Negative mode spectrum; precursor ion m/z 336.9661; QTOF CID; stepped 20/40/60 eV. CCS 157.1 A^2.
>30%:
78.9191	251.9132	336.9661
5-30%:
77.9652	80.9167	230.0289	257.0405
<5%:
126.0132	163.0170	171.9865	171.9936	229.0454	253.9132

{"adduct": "[M-H]-", "formula": "C10H12BrFN2O3S", "fragments": "257.0405 C10H10FN2O3S-; 251.9132 C6H4BrFNO2S-; 230.0289 C9H9FNO3S-; 229.0454 C9H10FN2O2S-; 163.0170 C4H7N2O3S-; 78.9191 Br-; 77.9652 NO2S-", "smiles": "CC(C)(NS(=O)(=O)c1ccc(F)cc1Br)C(N)=O", "name": "2-(2-bromo-4-fluorobenzenesulfonamido)-2-methylpropanamide"}
